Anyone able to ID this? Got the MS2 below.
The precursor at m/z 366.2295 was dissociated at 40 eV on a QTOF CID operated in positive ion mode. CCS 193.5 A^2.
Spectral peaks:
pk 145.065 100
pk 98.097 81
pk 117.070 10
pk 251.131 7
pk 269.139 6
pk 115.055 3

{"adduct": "[M+H]+", "formula": "C21H27N5O", "smiles": "C1CCc2ccc(C(=O)N(Cc3nccc(N)n3)C3CCCNCC3)cc21", "name": "N-[(4-aminopyrimidin-2-yl)methyl]-N-(azepan-4-yl)-2,3-dihydro-1H-indene-5-carboxamide"}
